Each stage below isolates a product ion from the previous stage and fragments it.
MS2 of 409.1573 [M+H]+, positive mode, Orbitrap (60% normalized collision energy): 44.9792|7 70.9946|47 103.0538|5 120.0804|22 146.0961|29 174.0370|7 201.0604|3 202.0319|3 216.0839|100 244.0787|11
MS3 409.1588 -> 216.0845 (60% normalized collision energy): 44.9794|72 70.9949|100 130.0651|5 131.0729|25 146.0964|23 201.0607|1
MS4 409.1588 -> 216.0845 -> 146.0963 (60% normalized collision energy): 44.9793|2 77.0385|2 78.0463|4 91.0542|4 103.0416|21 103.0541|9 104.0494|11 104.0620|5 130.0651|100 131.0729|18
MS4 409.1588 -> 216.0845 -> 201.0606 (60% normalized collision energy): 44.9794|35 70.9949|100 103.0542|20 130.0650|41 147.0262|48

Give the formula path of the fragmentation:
C23H25N2O3S+ -(C10H11NO3)-> C13H14NS+ -(C3H2S)-> C10H12N+
C23H25N2O3S+ -(C10H11NO3)-> C13H14NS+ -(CH3)-> C12H11NS+
Formula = C23H24N2O3S
Smiles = CC(C)c1ccc(-c2nc(CC(=O)NC(Cc3ccccc3)C(=O)O)cs2)cc1
